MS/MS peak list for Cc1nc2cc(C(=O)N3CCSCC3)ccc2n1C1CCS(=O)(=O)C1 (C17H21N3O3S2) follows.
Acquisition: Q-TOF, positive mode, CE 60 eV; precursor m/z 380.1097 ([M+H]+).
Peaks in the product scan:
288.117,48.7 C15H18N3OS+
262.102,75.0 C13H16N3OS+
202.098,7.8 C11H12N3O+
188.083,14.1 C10H10N3O+
185.072,15.2 C11H9N2O+
161.072,15.5 C9H9N2O+
159.092,5.8 C10H11N2+
159.057,100.0 C9H7N2O+
158.084,9.9 C10H10N2+
157.076,7.7 C10H9N2+
146.085,6.8 C9H10N2+
145.077,5.5 C9H9N2+
133.076,14.1 C8H9N2+
132.068,38.3 C8H8N2+
131.061,51.3 C8H7N2+
130.032,5.8 C5H8NOS+
87.026,4.8 C4H7S+
Collision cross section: 198.6
